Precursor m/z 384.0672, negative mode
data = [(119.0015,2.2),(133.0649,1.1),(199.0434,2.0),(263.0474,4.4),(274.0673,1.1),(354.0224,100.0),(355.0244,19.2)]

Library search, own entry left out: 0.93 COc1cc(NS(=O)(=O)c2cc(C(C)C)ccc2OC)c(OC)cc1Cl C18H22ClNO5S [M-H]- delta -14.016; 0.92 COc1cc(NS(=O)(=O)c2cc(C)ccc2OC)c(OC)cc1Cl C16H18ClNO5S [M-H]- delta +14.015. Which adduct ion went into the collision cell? [M-H]-. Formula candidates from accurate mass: C13H10F3N7O4 (-0.4 ppm), C10H14ClF6N5O2 (+1.2 ppm), C17H20ClNO5S (-1.5 ppm), C16H9F2N7O3 (+2.6 ppm), C11H20Cl2F3N3O4 (-9.9 ppm); 169 CHNOPSFCl formulas within 10 ppm. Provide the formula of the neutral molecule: C17H20ClNO5S. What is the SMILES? CCc1ccc(OC)c(S(=O)(=O)Nc2cc(OC)c(Cl)cc2OC)c1. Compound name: N-(4-chloro-2,5-dimethoxyphenyl)-5-ethyl-2-methoxybenzene-1-sulfonamide. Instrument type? Bruker timsTOF Pro 2. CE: 40 eV. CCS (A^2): 185.4.
